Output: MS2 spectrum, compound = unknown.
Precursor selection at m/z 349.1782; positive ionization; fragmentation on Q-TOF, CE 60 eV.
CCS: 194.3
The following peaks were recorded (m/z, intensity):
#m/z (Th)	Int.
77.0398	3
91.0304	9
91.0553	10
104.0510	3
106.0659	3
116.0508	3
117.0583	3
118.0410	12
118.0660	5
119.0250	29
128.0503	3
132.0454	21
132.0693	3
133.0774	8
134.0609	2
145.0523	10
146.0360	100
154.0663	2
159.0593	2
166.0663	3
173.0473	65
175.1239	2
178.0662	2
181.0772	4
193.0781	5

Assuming [M+H]+, what neutral mass results? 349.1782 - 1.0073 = 348.1709 Da.
Filtering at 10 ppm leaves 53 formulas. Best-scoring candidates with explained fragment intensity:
C16H21FN6O2 -0.2 ppm, 97%
C17H25N4O2P -1.7 ppm, 97%
C19H20N6O +3.1 ppm, 99%
C16H24N6OS -6.6 ppm, 98%
C19H20N6O (+3.1 ppm, RDBE 13) gives the best fit to the product ions.
Sub-formulas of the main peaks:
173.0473 C8H5N4O+, loss of C11H16N2
145.0523 C7H5N4+, loss of C12H16N2O
132.0454 C8H6NO+, loss of C11H15N5
119.0250 C6H3N2O+, loss of C13H18N4
91.0553 C7H7+, loss of C12H14N6O; benzyl/tropylium
Bond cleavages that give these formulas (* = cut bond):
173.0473 *C(=O)c1ccc(-n2cncn2)nc1
145.0523 *c1ccc(-n2cncn2)nc1
119.0250 *NC(=O)c1ccc(*)nc1
Output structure CCCN1Cc2cccc(NC(=O)c3ccc(-n4cncn4)nc3)c2C1, formula C19H20N6O.
